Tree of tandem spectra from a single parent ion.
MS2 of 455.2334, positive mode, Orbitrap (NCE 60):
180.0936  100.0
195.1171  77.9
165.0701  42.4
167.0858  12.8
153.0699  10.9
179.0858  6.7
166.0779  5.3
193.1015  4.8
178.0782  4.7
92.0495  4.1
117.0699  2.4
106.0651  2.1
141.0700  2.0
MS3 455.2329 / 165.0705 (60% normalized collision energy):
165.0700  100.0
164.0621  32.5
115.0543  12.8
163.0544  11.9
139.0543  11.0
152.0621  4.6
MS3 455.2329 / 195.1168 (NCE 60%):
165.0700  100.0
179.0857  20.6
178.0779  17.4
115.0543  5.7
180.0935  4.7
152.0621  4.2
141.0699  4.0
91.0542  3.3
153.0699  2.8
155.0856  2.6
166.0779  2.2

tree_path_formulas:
C29H31N2O3+, minus C14H16N2O3 gives C15H15+
1. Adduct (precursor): [M+H]+
2. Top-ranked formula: C29H30N2O3
3. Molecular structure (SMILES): Cc1ccc(C(NC(=O)Cc2ccc(OCc3c(C)noc3C)cc2)c2ccccc2)c(C)c1
